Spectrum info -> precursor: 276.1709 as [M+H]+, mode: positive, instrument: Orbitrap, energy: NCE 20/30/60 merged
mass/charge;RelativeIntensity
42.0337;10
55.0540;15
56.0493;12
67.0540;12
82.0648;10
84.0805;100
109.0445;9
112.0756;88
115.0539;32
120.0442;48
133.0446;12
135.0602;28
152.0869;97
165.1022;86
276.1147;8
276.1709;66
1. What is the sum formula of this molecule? C15H21N3O2
2. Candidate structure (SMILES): CCNC(=O)c1ccc(NC(=O)C2(C)CCNC2)cc1
